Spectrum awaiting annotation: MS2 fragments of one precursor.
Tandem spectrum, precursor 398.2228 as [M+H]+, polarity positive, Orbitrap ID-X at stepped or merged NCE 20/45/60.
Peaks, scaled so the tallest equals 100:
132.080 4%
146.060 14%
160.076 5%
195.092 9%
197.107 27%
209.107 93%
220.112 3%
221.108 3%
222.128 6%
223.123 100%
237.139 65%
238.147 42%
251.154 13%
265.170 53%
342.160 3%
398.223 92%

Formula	C26H27N3O
Name	STAT5-IN-2
Smiles	CC1(C)CCN(CCOc2ccc3[nH]ccc3c2)c2ccc(-c3cccnc3)cc21
